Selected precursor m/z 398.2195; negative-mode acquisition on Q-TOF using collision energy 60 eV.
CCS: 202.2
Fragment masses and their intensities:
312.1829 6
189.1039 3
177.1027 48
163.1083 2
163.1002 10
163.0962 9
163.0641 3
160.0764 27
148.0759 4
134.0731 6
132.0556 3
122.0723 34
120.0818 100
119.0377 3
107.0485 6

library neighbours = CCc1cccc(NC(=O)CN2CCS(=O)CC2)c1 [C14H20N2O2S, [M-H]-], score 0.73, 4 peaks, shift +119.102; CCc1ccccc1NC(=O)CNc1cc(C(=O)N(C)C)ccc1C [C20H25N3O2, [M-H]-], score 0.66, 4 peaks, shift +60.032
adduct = [M+HCOO]-
neutral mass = 353.2216
formula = C20H27N5O
smiles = Cc1cc(C)cc(NC(=O)CN2CCCC(c3nncn3C3CC3)C2)c1
